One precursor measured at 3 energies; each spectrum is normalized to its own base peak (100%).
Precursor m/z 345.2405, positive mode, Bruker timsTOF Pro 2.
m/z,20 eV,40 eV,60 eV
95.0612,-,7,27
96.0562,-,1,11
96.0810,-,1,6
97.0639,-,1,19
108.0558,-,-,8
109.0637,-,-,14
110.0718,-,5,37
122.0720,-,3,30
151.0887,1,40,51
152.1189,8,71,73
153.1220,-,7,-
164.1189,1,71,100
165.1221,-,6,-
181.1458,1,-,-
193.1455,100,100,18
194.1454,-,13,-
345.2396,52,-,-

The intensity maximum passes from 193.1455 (C10H17N4+) at low energy to 164.1189 (C9H14N3+) at high energy.
Adduct: [M+H]+
Fragments: 193.1455 C10H17N4+, 164.1189 C9H14N3+, 152.1189 C8H14N3+, 151.0887 C8H11N2O+, 122.0720 C6H8N3+, 110.0718 C5H8N3+, 109.0637 C7H9O+, 97.0639 C6H9O+
Formula: C18H28N6O
Smiles: Cn1nccc1C1OCCC1CNCCc1nnc2n1CCCCC2
